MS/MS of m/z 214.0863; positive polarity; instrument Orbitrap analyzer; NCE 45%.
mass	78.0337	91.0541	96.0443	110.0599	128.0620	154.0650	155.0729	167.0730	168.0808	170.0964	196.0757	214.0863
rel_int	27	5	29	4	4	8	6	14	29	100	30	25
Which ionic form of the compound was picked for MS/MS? [M+H]+. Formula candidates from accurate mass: C13H11NO2 (+0.2 ppm), C5H13ClFN5O (-1.1 ppm), C6H11N7S (-3.0 ppm), C5H15N3O4S (+3.3 ppm), C8H12ClN5 (+4.2 ppm); 7 CHNOPSFCl formulas within 5 ppm. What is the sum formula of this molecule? C13H11NO2. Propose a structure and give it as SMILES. Cc1c(C(=O)O)cccc1-c1ccccn1.
